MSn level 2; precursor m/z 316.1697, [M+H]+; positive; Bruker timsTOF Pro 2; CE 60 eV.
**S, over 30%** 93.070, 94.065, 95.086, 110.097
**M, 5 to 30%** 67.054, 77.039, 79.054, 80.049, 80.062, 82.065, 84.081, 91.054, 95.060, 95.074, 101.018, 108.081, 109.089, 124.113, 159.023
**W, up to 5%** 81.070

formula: C14H25N3O3S
name: N-(3-methoxy-2,2,3-trimethylcyclobutyl)-N,1,2-trimethyl-1H-imidazole-4-sulfonamide
smiles: COC1(C)CC(N(C)S(=O)(=O)c2cn(C)c(C)n2)C1(C)C
